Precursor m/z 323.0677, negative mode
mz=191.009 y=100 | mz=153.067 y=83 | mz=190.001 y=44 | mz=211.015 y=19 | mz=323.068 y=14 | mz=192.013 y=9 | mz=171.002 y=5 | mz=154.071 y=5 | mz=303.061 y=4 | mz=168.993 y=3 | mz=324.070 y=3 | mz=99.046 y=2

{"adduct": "[M-H]-", "formula": "C15H14F2N2O2S", "fragments": "211.015 C9H5F2N2S-; 191.009 C9H4FN2S-; 190.001 C9H3FN2S-", "smiles": "CC1CC(C(=O)Nc2nc(-c3cc(F)ccc3F)cs2)CO1", "instrument": "Bruker timsTOF Pro 2", "collision_energy": "40 eV", "ccs": "175.8"}
